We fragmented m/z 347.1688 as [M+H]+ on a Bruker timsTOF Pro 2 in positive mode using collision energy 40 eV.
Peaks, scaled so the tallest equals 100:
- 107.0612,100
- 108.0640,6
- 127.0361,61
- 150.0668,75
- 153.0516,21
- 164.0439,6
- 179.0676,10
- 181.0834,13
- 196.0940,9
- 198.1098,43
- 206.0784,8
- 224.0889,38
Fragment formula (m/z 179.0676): C11H9F2+. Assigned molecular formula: C18H20F2N4O. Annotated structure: O=C(NCCc1cnccn1)N1CCCC(c2ccc(F)c(F)c2)C1.
